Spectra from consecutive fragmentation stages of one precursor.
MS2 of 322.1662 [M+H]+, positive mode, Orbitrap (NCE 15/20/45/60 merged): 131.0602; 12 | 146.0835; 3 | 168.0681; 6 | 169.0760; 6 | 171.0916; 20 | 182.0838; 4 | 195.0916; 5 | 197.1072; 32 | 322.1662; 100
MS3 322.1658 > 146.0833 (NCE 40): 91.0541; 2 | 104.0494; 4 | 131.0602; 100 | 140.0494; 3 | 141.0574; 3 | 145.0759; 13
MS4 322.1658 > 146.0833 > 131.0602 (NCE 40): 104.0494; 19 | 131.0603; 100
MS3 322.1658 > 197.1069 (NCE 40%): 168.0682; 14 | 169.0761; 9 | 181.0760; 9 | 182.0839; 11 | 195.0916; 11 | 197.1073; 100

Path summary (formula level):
C18H20N5O+ -(C9H10N3O)-> C9H10N2+ -(CH3)-> C8H7N2+
C18H20N5O+ -(C5H7N3O)-> C13H13N2+
formula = C18H19N5O
smiles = COc1cc(N2CCC(c3ccc4cccnc4n3)CC2)ncn1
